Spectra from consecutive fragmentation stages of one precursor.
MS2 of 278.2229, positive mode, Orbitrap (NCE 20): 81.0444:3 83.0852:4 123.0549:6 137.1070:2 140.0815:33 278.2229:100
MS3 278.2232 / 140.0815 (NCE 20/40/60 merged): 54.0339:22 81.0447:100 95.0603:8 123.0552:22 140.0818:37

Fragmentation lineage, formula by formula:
C16H28N3O+, minus C10H18 gives C6H10N3O+
Ionized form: [M+H]+
Write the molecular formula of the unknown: C16H27N3O
Assigned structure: CC1(C)CC(NC(=O)CCc2cn[nH]c2)CC(C)(C)C1
Compound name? 3-(1H-PYRAZOL-4-YL)-N-(3,3,5,5-TETRAMETHYLCYCLOHEXYL)PROPANAMIDE
